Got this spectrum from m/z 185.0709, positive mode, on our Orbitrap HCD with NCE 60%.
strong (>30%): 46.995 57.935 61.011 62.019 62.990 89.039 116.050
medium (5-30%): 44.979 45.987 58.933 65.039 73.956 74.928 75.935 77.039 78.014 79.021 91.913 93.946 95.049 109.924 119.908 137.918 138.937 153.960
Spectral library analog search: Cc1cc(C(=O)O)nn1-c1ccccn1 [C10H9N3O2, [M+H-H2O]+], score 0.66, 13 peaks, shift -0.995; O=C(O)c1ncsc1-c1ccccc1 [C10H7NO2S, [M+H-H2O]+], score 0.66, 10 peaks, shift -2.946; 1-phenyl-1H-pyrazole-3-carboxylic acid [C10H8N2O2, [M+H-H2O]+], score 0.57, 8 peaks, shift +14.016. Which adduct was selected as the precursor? [M+H-H2O]+. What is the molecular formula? C11H10N2O2. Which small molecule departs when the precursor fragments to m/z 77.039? C5H4N2O. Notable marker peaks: 77.039 = phenyl. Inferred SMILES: n1c(C(=O)O)cc(-c2ccccc2)n1C. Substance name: 1-Methyl-5-phenyl-1H-pyrazole-3-carboxylic acid.
